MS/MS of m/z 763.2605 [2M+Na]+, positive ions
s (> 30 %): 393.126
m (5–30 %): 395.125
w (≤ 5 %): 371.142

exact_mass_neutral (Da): 370.1351. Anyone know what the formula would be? C20H22N2O3S. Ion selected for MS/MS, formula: C40H44N4NaO6S2+. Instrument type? Bruker timsTOF Pro 2. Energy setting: 40 eV. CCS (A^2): 264.0.
